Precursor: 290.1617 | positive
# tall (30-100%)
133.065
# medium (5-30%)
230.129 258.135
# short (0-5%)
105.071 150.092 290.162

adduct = [M+H]+
neutral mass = 289.1539
candidate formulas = C14H19N5O2 (+1.9 ppm), C14H27NOS2 (+3.5 ppm), C13H24ClN3O2 (-4.4 ppm), C9H20ClN9 (+4.9 ppm), C13H23NO6 (+6.5 ppm); 12 CHNOPSFCl formulas within 10 ppm
formula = C14H19N5O2
smiles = CCc1ccc(C(=O)NC(C)(COC)c2nn[nH]n2)cc1
name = 4-ethyl-N-[1-methoxy-2-(2H-1,2,3,4-tetrazol-5-yl)propan-2-yl]benzamide
instrument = Bruker timsTOF Pro 2
collision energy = 20 eV
ccs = 170.5
